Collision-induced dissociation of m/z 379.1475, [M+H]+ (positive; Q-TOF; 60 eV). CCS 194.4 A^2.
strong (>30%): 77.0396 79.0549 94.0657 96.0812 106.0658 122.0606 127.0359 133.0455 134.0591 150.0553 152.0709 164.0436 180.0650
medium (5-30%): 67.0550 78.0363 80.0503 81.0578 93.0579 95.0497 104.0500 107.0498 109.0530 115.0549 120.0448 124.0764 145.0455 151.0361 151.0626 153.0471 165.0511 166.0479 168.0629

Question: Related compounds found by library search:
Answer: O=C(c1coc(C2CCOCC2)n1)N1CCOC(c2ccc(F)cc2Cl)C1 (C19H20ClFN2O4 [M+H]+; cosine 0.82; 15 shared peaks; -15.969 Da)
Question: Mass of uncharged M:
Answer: 378.1391
Question: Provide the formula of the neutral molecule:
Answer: C19H20F2N2O4
Question: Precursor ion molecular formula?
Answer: C19H21F2N2O4+
Question: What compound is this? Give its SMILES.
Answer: O=C(c1coc(C2CCOCC2)n1)N1CCOC(c2ccc(F)c(F)c2)C1
